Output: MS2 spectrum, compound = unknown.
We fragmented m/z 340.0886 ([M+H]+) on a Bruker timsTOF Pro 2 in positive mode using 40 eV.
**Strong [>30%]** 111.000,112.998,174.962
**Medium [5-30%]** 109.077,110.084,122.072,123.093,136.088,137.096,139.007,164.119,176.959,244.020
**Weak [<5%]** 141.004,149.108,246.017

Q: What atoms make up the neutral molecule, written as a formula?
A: C15H18ClN3O2S
Q: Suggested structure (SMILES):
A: Cc1c(C2CCCN2S(=O)(=O)c2ccc(Cl)cc2)cnn1C
Q: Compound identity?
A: 4-[1-(4-chlorobenzenesulfonyl)pyrrolidin-2-yl]-1,5-dimethyl-1H-pyrazole
